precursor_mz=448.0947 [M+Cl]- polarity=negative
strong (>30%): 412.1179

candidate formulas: C20H20ClN5O3 (-0.4 ppm), C10H26ClF2N7O2S2 (+1.7 ppm), C18H24NO8P (+3.3 ppm); 89 CHNOPSFCl formulas within 5 ppm
formula: C20H20ClN5O3
fragments: 412.1179 C20H19ClN5O3-
smiles: CC(c1ccccc1Cl)N1CCN(c2cc3nc[nH]c(=O)c3cc2[N+](=O)[O-])CC1
instrument: Orbitrap ID-X
collision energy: NCE 20%
